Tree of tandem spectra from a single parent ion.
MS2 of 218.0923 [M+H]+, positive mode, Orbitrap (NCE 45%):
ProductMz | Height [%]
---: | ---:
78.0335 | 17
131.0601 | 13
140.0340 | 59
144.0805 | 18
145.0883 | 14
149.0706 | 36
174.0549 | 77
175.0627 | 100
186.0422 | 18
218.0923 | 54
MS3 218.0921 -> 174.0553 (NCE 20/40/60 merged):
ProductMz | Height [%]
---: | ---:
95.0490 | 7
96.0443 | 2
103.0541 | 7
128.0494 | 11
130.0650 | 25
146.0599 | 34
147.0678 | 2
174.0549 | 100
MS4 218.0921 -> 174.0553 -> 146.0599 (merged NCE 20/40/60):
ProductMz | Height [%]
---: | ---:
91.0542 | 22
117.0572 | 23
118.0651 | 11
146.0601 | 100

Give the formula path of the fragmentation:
C11H12N3O2+ -(CH4N2)-> C10H8NO2+ -(CO)-> C9H8NO+
formula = C11H11N3O2
smiles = Cc1cc(C)n(-c2ccc(C(=O)O)cn2)n1
